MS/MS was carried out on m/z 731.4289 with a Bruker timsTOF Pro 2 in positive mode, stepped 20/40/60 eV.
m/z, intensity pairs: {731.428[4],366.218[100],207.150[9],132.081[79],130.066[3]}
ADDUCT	[2M+H]+
FORMULA	C22H27N3O2
FRAGMENTS	366.218 C22H28N3O2+; 207.150 C12H19N2O+; 132.081 C9H10N+
SMILES	Cc1ccc(NC(=O)C2Cc3ccccc3CN2)cc1NC(=O)C(C)(C)C
